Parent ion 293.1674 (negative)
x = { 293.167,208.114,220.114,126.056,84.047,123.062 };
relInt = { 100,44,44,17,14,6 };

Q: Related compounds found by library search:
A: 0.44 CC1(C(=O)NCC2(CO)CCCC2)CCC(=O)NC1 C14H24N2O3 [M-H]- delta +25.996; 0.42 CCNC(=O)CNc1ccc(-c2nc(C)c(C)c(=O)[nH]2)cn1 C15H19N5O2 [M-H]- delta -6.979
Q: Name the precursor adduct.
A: [M-H]-
Q: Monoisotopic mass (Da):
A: 294.1744
Q: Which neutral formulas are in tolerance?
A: C16H23FN2O2 (+1.1 ppm), C9H23FN8S (-1.2 ppm), C14H28FO3P (-4.5 ppm); 13 CHNOPSFCl formulas within 10 ppm
Q: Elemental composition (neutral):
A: C16H23FN2O2
Q: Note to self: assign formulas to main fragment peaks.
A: 220.114 C13H15FNO-, 208.114 C12H15FNO-, 126.056 C6H8NO2-
Q: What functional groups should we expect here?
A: amide; benzene ring; aryl fluoride
Q: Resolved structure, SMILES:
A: CNC(=O)CCCC(=O)NC(C)c1cc(C)c(F)c(C)c1
Q: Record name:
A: N'-[1-(4-fluoro-3,5-dimethylphenyl)ethyl]-N-methylpentanediamide
Q: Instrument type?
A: Bruker timsTOF Pro 2
Q: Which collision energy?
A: 20/40/60 eV combined
Q: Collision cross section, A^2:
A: 175.8
